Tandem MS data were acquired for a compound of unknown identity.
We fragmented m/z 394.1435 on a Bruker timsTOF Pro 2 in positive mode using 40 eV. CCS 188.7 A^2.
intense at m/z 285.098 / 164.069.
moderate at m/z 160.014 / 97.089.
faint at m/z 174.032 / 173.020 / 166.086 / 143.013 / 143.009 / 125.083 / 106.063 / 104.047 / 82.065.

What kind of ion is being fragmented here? [M+Na]+. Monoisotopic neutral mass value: 371.1533. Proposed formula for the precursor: C21H22FNNaO4+. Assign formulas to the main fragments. 285.098 C14H16NNaO4+, 164.069 C7H11NNaO2+, 143.013 C9H3O2+, 143.009 C7H4NaO2+, 97.089 C6H11N+. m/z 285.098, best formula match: C14H16NNaO4+. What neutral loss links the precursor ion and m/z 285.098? C7H6F. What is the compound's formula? C21H22FNO4. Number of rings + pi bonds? 11. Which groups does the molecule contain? ester; amide; benzene ring; piperidine; aryl fluoride. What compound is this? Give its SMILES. O=C(OCC(=O)N1CCCCC1)c1ccccc1OCc1ccc(F)cc1.
